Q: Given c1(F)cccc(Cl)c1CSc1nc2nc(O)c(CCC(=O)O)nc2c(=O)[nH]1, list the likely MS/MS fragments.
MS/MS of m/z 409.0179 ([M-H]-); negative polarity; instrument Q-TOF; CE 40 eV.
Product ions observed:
strong (>30%): 221.014 [C8H5N4O2S-] 222.022
medium (5-30%): 191.057 [C8H7N4O2-] 193.991 235.048 [C9H7N4O4-] 311.034 312.042 313.049
weak (<5%): 148.051 163.038 165.995 283.003 295.064 309.046 [C15H9N4O2S-] 345.024
